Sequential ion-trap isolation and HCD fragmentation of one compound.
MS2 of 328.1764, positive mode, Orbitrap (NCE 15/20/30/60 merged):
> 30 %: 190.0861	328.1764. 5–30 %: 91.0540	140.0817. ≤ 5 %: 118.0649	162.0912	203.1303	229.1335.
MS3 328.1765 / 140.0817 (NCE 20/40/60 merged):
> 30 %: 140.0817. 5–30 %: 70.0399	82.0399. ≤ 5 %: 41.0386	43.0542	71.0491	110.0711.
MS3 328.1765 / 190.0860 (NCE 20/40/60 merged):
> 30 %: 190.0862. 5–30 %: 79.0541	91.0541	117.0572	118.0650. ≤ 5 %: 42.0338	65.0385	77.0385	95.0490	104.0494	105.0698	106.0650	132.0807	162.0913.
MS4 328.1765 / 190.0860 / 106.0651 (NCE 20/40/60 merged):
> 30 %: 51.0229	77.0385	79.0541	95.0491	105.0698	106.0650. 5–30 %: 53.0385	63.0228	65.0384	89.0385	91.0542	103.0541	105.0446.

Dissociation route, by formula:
C17H22N5O2+, minus C6H10N4 gives C11H12NO2+, minus C4H4O2 gives C7H8N+
Q: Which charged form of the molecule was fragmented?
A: [M+H]+
Q: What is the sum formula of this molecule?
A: C17H21N5O2
Q: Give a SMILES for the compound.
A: C1C(Cn2ccnn2)CN1C(=O)c1ccc(N2CCOCC2)cc1
